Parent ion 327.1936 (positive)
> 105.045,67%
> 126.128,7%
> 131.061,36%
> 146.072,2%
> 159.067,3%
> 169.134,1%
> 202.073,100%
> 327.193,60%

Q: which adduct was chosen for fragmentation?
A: [M+H]+
Q: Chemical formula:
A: C17H22N6O
Q: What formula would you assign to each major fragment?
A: 202.073 C9H8N5O+, 126.128 C8H16N+, 105.045 C6H5N2+
Q: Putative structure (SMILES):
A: O=C(NCc1nnc(-c2ccncc2)[nH]1)N1CC2(CCCCC2)C1
Q: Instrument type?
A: Bruker timsTOF Pro 2
Q: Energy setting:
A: 20/40/60 eV combined
Q: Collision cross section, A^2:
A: 193.0
